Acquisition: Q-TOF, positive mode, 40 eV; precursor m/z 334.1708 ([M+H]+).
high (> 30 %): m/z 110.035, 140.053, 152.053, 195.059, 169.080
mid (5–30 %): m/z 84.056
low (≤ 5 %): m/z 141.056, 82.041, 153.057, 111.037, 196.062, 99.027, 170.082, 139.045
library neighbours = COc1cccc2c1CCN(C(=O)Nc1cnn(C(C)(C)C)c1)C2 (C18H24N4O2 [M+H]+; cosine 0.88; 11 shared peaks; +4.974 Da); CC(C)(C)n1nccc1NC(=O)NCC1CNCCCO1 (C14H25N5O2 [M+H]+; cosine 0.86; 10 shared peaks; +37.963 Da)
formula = C16H23N5OS
precursor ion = C16H24N5OS+
fragments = 195.059 C9H11N2OS+; 169.080 C8H13N2S+; 152.053 C8H10NS+; 140.053 C7H10NS+; 110.035 C4H4N3O+; 84.056 C3H6N3+; 82.041 C3H4N3+
smiles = CC(C)(C)n1nccc1NC(=O)NCCc1nc2c(s1)CCC2
name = 3-(1-tert-butyl-1H-pyrazol-5-yl)-1-(2-{4H,5H,6H-cyclopenta[d][1,3]thiazol-2-yl}ethyl)urea
